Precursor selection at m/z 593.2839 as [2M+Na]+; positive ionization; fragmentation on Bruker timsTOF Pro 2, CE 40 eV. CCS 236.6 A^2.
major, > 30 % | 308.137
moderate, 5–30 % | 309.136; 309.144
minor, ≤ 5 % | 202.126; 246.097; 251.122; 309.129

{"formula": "C16H19N3O2", "fragments": "308.137 C16H19N3NaO2+"}
